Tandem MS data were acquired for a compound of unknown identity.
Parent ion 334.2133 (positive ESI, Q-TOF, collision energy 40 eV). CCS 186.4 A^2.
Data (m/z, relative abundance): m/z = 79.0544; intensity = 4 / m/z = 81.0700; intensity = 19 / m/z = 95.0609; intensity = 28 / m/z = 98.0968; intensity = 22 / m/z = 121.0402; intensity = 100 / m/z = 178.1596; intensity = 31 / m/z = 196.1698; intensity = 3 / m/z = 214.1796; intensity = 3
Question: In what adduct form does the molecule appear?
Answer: [M+H]+
Question: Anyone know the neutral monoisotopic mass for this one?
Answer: 333.2052
Question: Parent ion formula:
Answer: C18H28N3O3+
Question: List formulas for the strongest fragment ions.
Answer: 178.1596 C12H20N+, 121.0402 C6H5N2O+, 98.0968 C6H12N+, 95.0609 C5H7N2+, 81.0700 C6H9+
Question: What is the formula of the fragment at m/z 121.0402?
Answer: C6H5N2O+
Question: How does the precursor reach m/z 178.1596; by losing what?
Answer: C6H8N2O3
Question: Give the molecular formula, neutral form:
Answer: C18H27N3O3
Question: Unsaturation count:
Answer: 7
Question: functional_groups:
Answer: alcohol, urea, pyridine
Question: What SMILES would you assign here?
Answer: O=C(Nc1ccncc1)N(CC1(O)CCCC1)CC1(O)CCCC1
